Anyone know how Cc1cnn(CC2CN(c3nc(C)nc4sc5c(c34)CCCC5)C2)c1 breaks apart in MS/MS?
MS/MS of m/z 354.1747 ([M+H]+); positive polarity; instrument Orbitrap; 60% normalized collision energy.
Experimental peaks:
{"mass": [94.0648, 95.0601, 97.0646, 123.0913, 135.0914, 163.0322, 174.0371, 191.0636, 203.0636, 204.0589, 218.0745, 232.0903, 244.0902, 272.1217],
 "I": [3, 10, 2, 2, 30, 4, 26, 5, 13, 8, 2, 100, 15, 55]}
